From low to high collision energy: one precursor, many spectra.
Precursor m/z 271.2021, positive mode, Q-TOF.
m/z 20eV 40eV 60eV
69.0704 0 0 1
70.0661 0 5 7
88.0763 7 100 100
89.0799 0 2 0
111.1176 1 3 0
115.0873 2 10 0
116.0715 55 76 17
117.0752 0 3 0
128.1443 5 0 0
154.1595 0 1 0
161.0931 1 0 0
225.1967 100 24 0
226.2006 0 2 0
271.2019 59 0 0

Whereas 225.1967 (C13H25N2O+) is the most intense fragment under gentle conditions, 88.0763 (C4H10NO+) prevails under harsh ones.
ADDUCT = [M+H]+
FRAGMENTS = 225.1967 C13H25N2O+; 116.0715 C5H10NO2+; 88.0763 C4H10NO+
FORMULA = C14H26N2O3
SMILES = CC1CCCC(NC(=O)CN(C)C(C)C(=O)O)C1C
